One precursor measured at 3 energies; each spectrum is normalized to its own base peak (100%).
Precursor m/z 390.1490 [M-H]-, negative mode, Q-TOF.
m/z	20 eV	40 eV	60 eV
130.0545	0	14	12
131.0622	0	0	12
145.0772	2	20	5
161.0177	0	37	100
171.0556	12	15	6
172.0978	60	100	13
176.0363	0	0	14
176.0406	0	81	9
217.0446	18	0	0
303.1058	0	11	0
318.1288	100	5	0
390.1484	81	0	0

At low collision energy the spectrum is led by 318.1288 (C16H20N3O2S-); at high energy, 161.0177 (C8H5N2S-) takes over.
Question: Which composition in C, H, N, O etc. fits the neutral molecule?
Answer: C19H25N3O4S
Question: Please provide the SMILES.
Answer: CSCc1nc2ccccc2n1CC(=O)N(CCC(=O)O)C1CCOCC1
